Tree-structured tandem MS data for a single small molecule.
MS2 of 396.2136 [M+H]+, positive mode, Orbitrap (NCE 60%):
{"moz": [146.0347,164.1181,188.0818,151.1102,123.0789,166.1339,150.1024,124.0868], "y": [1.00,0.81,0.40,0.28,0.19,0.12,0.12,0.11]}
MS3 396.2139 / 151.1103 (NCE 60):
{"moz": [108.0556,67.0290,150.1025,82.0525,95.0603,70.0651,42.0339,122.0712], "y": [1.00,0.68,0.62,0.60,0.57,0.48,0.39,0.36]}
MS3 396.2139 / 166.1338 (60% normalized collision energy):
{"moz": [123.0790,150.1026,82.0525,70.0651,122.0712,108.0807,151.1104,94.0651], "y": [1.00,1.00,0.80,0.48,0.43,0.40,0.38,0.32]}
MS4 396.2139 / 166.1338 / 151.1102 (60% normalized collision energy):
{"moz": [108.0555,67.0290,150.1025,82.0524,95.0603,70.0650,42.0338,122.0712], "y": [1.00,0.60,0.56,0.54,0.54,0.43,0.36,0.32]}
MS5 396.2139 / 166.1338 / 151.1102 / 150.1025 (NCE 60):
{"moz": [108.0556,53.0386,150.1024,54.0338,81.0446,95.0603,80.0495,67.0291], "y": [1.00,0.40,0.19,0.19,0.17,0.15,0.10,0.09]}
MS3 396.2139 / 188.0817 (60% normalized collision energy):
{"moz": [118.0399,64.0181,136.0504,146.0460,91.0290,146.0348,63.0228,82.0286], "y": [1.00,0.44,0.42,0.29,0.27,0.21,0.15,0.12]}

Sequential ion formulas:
C20H26N7O2+, minus C12H13N4O2 gives C8H13N3+
C20H26N7O2+, minus C11H10N4O2 gives C9H16N3+, minus CH3 gives C8H13N3+, minus H gives C8H12N3+
C20H26N7O2+, minus C10H16N4O gives C10H10N3O+
{"formula": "C20H25N7O2", "smiles": "n1cc(C(=O)NC2CCCN(c3cc(C)nn3C)C2=O)cc2cnn(C(C)C)c12"}
